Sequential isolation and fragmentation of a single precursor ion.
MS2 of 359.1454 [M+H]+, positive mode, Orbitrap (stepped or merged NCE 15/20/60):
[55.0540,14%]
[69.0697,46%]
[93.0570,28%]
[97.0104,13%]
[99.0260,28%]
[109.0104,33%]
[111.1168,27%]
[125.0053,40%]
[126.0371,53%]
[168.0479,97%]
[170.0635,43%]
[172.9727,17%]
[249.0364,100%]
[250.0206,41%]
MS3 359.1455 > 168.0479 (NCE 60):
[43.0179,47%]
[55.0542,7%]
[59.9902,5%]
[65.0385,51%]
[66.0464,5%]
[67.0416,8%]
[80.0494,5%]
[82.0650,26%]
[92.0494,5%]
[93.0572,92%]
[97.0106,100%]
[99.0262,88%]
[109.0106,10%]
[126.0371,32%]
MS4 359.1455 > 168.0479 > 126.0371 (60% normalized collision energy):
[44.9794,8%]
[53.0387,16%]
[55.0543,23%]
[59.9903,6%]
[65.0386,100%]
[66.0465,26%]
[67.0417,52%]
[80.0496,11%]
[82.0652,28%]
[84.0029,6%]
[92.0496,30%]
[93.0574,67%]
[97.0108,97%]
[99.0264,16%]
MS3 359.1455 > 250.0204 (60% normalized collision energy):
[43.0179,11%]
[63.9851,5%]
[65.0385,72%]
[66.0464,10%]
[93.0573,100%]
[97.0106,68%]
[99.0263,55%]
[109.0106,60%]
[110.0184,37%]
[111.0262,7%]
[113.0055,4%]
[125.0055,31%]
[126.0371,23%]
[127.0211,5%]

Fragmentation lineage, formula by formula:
C16H27N2O3S2+ -(C8H17NO2S)-> C8H10NOS+ -(C2H2O)-> C6H8NS+
Question: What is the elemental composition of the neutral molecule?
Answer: C16H26N2O3S2
Question: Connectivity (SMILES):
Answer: CC(=O)NCCc1ccc(S(=O)(=O)NC2CCCCCCC2)s1
